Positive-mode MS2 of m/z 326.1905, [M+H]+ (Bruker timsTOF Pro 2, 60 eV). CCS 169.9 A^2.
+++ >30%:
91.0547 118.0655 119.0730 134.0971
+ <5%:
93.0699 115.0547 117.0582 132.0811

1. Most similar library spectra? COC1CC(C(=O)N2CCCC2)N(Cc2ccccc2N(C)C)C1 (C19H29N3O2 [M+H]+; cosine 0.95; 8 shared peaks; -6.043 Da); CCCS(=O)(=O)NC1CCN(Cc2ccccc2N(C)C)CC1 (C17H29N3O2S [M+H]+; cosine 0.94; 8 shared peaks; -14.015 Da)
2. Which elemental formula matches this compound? C16H27N3O2S
3. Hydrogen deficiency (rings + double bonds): 5
4. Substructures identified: tertiary amine; aniline nitrogen; sulfonamide; benzene ring; piperidine
5. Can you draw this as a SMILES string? CN(C)c1ccccc1CN1CCCCC1CNS(C)(=O)=O
